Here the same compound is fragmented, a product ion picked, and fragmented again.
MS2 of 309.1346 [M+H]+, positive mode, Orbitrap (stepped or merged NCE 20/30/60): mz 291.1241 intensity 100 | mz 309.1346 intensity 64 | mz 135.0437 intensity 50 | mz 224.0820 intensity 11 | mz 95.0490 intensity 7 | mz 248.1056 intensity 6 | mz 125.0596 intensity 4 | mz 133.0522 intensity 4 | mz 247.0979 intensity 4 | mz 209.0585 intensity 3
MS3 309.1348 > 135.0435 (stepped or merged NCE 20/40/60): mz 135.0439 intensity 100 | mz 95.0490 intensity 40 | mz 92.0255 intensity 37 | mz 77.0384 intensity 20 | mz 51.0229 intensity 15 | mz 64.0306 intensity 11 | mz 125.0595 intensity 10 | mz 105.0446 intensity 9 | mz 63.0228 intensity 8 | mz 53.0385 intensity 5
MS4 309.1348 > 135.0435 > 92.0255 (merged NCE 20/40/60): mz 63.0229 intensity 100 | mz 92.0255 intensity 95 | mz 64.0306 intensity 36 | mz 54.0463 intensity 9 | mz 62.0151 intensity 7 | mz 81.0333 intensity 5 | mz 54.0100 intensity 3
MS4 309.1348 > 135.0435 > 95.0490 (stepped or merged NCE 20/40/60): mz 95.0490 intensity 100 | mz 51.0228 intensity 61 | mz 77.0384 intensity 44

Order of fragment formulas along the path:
C17H17N4O2+ -(C9H10N4)-> C8H7O2+ -(C2H3O)-> C6H4O+
C17H17N4O2+ -(C9H10N4)-> C8H7O2+ -(C2O)-> C6H7O+
Question: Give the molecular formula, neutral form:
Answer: C17H16N4O2
Question: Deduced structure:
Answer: COc1ccc(C(=O)Nc2cccn3nc(C4CC4)nc23)cc1
Question: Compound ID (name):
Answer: N-{2-CYCLOPROPYL-[1,2,4]TRIAZOLO[1,5-A]PYRIDIN-8-YL}-4-METHOXYBENZAMIDE
